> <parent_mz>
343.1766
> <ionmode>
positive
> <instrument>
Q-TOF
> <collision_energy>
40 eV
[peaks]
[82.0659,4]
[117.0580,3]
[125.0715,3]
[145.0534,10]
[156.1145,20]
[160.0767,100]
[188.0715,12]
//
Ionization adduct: [M+H]+. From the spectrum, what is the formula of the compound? C18H22N4O3. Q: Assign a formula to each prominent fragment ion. 188.0715 C11H10NO2+; 160.0767 C10H10NO+; 156.1145 C7H14N3O+. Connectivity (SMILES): COc1ccc2[nH]cc(CC(=O)N3CCC4C(C3)NC(=O)N4C)c2c1.
